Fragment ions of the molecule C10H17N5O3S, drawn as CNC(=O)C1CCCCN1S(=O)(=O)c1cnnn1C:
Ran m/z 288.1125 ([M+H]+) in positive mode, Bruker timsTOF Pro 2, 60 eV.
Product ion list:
- small [0-5%]: 80.0495
- medium [5-30%]: 82.0659, 84.0562, 93.9962, 83.0483
- large [30-100%]: 84.0813
CCS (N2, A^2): 160.7
